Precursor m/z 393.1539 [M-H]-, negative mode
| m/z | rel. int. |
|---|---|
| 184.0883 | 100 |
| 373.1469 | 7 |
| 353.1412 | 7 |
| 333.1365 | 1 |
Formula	C19H21F3N4O2
Smiles	Cc1ccnc(-c2ccc(NC(=O)NC(CC3CCCO3)C(F)(F)F)cc2)n1
Instrument	Bruker timsTOF Pro 2
Collision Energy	20/40/60 eV combined
Ccs	208.3
